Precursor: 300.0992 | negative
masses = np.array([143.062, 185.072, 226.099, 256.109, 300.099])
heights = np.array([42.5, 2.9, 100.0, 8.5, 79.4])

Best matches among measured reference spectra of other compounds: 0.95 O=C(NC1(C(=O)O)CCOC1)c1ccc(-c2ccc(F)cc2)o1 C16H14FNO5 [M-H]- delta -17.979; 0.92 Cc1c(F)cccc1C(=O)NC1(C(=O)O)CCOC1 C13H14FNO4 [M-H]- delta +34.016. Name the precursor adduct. [M-H]-. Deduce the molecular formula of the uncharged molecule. C15H15N3O4. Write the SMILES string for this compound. O=C(NC1(C(=O)O)CCOC1)c1ccn(-c2ccccc2)n1. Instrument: Orbitrap ID-X. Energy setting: 20% (normalized).
